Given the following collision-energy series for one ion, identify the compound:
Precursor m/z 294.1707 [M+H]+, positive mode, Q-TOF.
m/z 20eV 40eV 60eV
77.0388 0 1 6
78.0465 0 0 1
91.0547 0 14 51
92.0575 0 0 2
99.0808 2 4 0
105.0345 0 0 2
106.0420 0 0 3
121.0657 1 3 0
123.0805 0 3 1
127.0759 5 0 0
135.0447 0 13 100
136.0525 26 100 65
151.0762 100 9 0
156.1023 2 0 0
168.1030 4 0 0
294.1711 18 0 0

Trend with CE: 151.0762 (C9H11O2+) dominant early, 135.0447 (C8H7O2+) dominant late.
Q: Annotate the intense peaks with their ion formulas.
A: 151.0762 C9H11O2+, 136.0525 C8H8O2+, 135.0447 C8H7O2+, 91.0547 C7H7+
Q: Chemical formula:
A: C16H23NO4
Q: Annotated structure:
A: COc1cccc(CNC(=O)C2CCCOC2C)c1OC
